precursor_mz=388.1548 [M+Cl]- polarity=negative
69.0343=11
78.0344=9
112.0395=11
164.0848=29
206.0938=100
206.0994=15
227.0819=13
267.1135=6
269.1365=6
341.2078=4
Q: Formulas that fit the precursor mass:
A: C19H23N5O2 (+0.6 ppm), C15H28FNO7 (+1.2 ppm), C13H28ClN5O4 (+6.8 ppm), C14H29FN3O4P (-7.3 ppm), C16H33ClNO3P (-9.2 ppm); 33 CHNOPSFCl formulas within 10 ppm
Q: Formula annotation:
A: C19H23N5O2
Q: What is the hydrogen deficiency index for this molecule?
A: 11
Q: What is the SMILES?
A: Cn1cc(CNC(=O)C2CCC(=O)N(C3CC3)C2c2ccncc2)cn1
Q: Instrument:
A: Bruker timsTOF Pro 2
Q: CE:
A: 40 eV
Q: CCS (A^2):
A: 200.2
